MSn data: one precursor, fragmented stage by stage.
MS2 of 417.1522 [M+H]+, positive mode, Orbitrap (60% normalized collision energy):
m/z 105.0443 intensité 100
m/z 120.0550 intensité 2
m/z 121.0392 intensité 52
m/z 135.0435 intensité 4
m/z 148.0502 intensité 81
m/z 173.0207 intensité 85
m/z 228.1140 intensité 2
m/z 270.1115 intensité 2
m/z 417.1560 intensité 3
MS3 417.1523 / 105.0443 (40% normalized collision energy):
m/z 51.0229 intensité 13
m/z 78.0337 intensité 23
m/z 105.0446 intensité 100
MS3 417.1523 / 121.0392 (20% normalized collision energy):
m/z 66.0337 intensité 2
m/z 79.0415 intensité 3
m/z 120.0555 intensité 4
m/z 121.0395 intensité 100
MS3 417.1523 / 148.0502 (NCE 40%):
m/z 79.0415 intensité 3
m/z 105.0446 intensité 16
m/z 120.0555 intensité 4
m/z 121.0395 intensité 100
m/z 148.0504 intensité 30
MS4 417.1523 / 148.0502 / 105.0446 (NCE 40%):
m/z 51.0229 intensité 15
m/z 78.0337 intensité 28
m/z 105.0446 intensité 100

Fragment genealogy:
C21H20F3N4O2+, minus C14H14F3NO gives C7H6N3O+, minus CHNO gives C6H5N2+
{"formula": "C21H19F3N4O2", "name": "N-{1-[3-(pyridin-4-yl)-1,2,4-oxadiazol-5-yl]cyclohexyl}-4-(trifluoromethyl)benzamide", "smiles": "O=C(NC1(c2nc(-c3ccncc3)no2)CCCCC1)c1ccc(C(F)(F)F)cc1"}
